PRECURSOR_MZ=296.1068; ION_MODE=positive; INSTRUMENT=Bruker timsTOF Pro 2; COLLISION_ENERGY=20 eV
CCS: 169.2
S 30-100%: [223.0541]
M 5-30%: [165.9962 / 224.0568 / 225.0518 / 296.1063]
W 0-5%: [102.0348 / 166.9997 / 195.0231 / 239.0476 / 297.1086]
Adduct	[M+H]+
Neutral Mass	295.0991
Formula	C13H17N3O3S
Fragments	223.0541 C10H11N2O2S+; 165.9962 C7H4NO2S+
Rdbe	7
Smiles	CCNC(=O)CN(CC)S(=O)(=O)c1cccc(C#N)c1
